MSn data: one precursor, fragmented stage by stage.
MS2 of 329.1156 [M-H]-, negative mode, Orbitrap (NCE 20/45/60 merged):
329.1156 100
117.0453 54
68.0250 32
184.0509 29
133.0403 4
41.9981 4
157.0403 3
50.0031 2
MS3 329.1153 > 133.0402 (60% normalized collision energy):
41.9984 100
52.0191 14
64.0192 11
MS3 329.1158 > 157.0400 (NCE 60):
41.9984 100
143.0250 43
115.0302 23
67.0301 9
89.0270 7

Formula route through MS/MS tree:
C18H13N6O- -(C9H8N4)-> C9H5N2O-
1. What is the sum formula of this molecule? C18H14N6O
2. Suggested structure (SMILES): n1cn(-c2ccc(C(=O)Nc3ccc(-n4ccnc4)cc3)cc2)cn1
